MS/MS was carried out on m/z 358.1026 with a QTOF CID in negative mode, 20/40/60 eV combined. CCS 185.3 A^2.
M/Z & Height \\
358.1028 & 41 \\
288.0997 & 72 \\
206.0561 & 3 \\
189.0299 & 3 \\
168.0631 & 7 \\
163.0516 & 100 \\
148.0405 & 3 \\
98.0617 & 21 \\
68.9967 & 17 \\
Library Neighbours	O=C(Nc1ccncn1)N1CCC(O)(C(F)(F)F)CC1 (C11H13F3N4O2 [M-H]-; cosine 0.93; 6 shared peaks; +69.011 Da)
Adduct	[M-H]-
Candidate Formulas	C15H16F3N3O4 (+1.6 ppm), C16H17F4N3S (+5.4 ppm), C14H14FN9S (+6.1 ppm); 93 CHNOPSFCl formulas within 10 ppm
Formula	C15H16F3N3O4
Fragments	288.0997 C14H14N3O4-, 163.0516 C8H7N2O2-, 98.0617 C5H8NO-
Groups	alcohol, urea, piperidine, furan, trifluoromethyl
Smiles	N(C(=O)N1CCC(O)(C(F)(F)F)CC1)c1cc(-c2ccoc2C)on1
